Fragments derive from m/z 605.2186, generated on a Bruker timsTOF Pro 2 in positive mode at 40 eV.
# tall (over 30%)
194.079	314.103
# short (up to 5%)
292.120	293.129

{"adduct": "[2M+Na]+", "formula": "C12H21NO5S", "precursor_ion": "C24H42N2NaO10S2+", "groups": "carboxylic acid; amide; sulfone; piperidine", "smiles": "CC(C)(C)S(=O)(=O)CC(=O)N1CCC(C(=O)O)CC1"}
